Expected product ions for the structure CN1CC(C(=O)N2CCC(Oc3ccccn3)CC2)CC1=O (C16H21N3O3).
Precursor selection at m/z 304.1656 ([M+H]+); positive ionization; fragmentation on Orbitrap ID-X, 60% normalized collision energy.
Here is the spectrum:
strong (>30%): 84.0804 [C5H10N+] 96.0440 [C5H6NO+]
medium (5-30%): 41.0384 [C3H5+] 44.0493 [C2H6N+] 55.0539 [C4H7+] 56.0492 [C3H6N+] 58.0648 [C3H8N+] 67.0538 [C5H7+] 98.0596 [C5H8NO+] 138.0910 [C8H12NO+] 166.0861 [C9H12NO2+] 209.1285 [C11H17N2O2+]
weak (<5%): 42.0337 [C2H4N+] 69.0331 [C4H5O+] 70.0648 [C4H8N+] 112.0388 [C5H6NO2+]
